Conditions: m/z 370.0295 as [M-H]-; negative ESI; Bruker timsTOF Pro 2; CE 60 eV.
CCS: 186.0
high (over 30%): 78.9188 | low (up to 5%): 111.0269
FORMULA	C15H18BrNO5
SMILES	COCC1(NC(=O)c2cc(Br)cc(C(=O)O)c2)CCOCC1
